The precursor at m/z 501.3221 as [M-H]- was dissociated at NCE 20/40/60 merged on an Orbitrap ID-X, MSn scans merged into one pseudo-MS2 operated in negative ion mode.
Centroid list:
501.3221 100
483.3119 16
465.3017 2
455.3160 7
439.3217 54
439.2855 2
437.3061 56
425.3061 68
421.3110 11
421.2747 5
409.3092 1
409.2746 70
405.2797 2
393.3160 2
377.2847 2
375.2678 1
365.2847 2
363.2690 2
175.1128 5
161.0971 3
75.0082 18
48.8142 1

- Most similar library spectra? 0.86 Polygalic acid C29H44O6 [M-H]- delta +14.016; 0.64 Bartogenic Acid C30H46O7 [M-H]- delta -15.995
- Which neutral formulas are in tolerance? C30H46O6 (-0.1 ppm), C21H45F3N6O2S (+3.4 ppm), C18H44ClFN10O3 (+4.6 ppm), C24H48F2O8 (-4.7 ppm), C25H48Cl2N6 (-4.7 ppm); 49 CHNOPSFCl formulas within 5 ppm
- MolecularFormula: C30H46O6
- Fragment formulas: 483.3119 C30H43O5-, 439.3217 C29H43O3-, 437.3061 C29H41O3-, 425.3061 C28H41O3-, 409.2746 C27H37O3-
- Which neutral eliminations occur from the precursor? H2O (water) to 483.3119
- What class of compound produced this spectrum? Lipids and lipid-like molecules / Prenol lipids
- NPClassifier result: Terpenoids / Triterpenoids
- Annotated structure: CC1(C)CCC2(C(=O)O)CCC3(C)C(=CCC4C5(C)CC(O)C(O)C(C)(C(=O)O)C5CCC43C)C2C1
- Give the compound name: Medicagenic acid
- Associated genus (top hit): Medicago
